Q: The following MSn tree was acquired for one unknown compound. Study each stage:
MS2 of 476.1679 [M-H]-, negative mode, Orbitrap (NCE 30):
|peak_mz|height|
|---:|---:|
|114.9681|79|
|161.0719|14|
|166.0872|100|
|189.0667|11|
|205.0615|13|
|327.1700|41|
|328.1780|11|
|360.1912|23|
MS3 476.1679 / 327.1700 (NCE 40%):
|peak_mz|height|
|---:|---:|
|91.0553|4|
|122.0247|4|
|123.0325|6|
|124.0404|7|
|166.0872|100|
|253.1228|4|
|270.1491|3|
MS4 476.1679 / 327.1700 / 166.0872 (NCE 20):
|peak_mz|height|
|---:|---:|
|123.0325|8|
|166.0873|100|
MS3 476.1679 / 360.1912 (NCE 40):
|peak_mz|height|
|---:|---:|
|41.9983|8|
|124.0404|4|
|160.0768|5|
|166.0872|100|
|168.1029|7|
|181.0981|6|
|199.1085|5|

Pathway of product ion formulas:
C23H30N3O4S2-, minus C4H7NOS2 gives C19H23N2O3-, minus C10H11NO gives C9H12NO2-
C23H30N3O4S2-, minus C4H4S2 gives C19H26N3O4-
- Which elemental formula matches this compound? C23H31N3O4S2
- Proposed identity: batimastat
- Compound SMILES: CNC(=O)C(Cc1ccccc1)NC(=O)C(CC(C)C)C(CSc1cccs1)C(=O)NO
